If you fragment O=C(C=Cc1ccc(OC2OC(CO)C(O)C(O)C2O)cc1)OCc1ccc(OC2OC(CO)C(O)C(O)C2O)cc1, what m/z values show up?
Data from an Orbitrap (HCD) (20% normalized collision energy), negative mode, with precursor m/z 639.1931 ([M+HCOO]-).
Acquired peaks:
Large (over 30%): m/z 163.0392,431.1347
Medium (5 to 30%): m/z 325.0926
